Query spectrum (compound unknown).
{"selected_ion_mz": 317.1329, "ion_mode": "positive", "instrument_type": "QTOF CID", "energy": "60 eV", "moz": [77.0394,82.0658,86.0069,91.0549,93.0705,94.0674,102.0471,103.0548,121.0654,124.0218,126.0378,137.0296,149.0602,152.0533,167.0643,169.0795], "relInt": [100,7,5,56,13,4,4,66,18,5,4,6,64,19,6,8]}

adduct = [M+H]+
neutral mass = 316.1245
precursor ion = C17H21N2O2S+
fragments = 149.0602 C9H9O2+, 103.0548 C8H7+, 77.0394 C6H5+
diagnostic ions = 91.0549 = benzyl/tropylium, 77.0394 = phenyl
formula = C17H20N2O2S
rdbe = 9
groups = amide, phenol, benzene ring, piperidine, thiazole
smiles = CCc1cc(C(=O)N2CCC(c3nccs3)CC2)ccc1O
